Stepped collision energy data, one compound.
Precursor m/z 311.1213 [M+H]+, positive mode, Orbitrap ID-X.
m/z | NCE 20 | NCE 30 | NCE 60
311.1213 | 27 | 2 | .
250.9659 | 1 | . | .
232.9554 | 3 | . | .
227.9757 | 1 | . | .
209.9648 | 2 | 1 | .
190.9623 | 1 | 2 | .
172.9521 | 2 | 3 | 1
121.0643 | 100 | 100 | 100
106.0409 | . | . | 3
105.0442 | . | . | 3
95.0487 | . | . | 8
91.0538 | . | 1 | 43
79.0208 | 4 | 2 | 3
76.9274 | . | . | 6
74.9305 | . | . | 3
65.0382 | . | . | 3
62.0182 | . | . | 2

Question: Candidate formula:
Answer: C18H18N2OS
Question: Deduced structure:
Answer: COc1cccc(CSc2nc3c(cc2C#N)CCCC3)c1
Question: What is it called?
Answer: 2-[(3-methoxybenzyl)sulfanyl]-5,6,7,8-tetrahydro-3-quinolinecarbonitrile
